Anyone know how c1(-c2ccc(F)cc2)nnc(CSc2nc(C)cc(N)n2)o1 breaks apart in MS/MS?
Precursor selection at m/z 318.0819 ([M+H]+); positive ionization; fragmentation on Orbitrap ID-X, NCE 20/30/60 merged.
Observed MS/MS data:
(54.034 11) | (83.060 14) | (95.060 31) C5H7N2+ | (123.024 52) | (123.079 12) | (150.066 29) | (154.043 100) C6H8N3S+ | (179.039 10) C7H7N4S+ | (182.038 16) | (197.049 24) | (285.103 43) | (318.082 84) C14H13FN5OS+
